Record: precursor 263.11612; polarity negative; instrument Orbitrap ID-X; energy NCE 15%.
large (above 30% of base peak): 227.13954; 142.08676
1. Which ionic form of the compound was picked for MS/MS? [M+Cl]-
2. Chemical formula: C11H20N2O3
3. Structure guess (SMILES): CC(C)NC(=O)NC1(C(=O)O)CCCCC1
